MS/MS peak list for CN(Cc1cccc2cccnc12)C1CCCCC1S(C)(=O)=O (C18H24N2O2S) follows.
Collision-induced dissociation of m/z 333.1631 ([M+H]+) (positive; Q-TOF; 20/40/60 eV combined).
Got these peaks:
115.055 8
116.051 4
141.058 7
142.066 100
190.090 2
333.164 46
CCS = 170.7
